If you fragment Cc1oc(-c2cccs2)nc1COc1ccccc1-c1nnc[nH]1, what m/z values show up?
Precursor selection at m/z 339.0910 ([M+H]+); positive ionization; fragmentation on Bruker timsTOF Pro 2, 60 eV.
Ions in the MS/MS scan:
'110.007','999'|'110.991','34'|'162.067','64' <C8H8N3O+>|'178.033','78' <C9H8NOS+>
CCS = 184.3
